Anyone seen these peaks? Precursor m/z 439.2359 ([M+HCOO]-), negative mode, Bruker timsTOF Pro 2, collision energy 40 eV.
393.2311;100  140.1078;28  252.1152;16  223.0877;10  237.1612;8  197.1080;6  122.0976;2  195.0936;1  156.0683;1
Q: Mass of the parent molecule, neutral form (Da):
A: 394.2369
Q: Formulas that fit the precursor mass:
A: C18H33F3N4S (-0.3 ppm), C23H30N4O2 (+2.1 ppm), C23H38OS2 (+3.3 ppm), C20H34ClF3N2 (+3.6 ppm); 45 CHNOPSFCl formulas within 10 ppm
Q: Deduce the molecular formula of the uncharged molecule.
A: C23H30N4O2
Q: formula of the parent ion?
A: C24H31N4O4-
Q: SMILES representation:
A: c1(-c2ccccc2)ncc2n1CCC(C(=O)NCC1(C(=O)N(C)C)CCCC1)C2
